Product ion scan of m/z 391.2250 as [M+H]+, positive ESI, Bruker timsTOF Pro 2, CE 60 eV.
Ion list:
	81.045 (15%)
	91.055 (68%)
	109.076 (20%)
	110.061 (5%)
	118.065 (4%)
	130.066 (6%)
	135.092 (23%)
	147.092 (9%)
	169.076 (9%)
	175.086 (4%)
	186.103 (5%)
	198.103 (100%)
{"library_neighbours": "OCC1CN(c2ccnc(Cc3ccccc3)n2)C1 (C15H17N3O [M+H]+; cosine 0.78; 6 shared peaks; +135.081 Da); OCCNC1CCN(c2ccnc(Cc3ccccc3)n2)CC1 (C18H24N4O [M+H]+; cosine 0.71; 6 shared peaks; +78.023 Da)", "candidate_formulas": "C16H31ClF4N4 (+1.0 ppm), C22H26N6O (+2.3 ppm), C24H32F2S (-4.0 ppm), C14H33ClF2N6S (+8.5 ppm); 61 CHNOPSFCl formulas within 10 ppm", "formula": "C22H26N6O", "groups": "lactam, benzene ring, pyrazole, pyrimidine", "smiles": "Cc1c(C2C(CNc3ccnc(Cc4ccccc4)n3)CC(=O)N2C)cnn1C"}
